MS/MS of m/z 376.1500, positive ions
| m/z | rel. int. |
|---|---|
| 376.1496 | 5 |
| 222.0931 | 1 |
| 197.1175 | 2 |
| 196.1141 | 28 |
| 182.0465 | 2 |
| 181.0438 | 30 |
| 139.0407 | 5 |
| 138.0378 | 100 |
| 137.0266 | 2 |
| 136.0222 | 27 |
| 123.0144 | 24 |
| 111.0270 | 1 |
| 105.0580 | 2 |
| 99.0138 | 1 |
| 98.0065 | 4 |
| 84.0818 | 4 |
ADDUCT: [M+H]+
NEUTRAL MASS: 375.1417
CANDIDATE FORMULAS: C19H22FN3O2S (+2.8 ppm), C14H22F5N3OS (+6.3 ppm), C12H19F2N9OS (+6.9 ppm), C15H26Cl2F3N3 (-7.6 ppm), C14H27ClFNO7 (-8.8 ppm); 98 CHNOPSFCl formulas within 10 ppm
FORMULA: C19H22FN3O2S
PRECURSOR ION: C19H23FN3O2S+
SMILES: O=C(NC(c1nccs1)C1CC1)N1CCC(Oc2ccc(F)cc2)CC1
INSTRUMENT: Bruker timsTOF Pro 2
COLLISION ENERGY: 20/40/60 eV combined
CCS: 192.7
